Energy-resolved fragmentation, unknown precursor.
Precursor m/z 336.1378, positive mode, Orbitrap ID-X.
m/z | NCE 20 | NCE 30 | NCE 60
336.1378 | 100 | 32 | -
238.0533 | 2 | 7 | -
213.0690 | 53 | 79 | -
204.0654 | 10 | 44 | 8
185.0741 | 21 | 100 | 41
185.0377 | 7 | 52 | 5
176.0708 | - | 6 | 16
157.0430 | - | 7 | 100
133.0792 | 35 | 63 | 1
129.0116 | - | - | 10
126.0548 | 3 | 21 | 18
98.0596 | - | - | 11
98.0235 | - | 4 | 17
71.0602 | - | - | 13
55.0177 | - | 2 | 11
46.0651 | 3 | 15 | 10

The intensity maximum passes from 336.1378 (C16H22N3O3S+) at low energy to 157.0430 (C6H9N2OS+) at high energy.
Adduct: [M+H]+
Fragments: 213.0690 C9H13N2O2S+, 204.0654 C11H10NO3+, 185.0741 C8H13N2OS+, 185.0377 C7H9N2O2S+, 176.0708 C10H10NO2+, 157.0430 C6H9N2OS+, 133.0792 C5H13N2S+, 129.0116 C4H5N2OS+
Formula: C16H21N3O3S
Smiles: CCN=C1SC(C(=O)Nc2ccccc2OC)CC(=O)N1CC
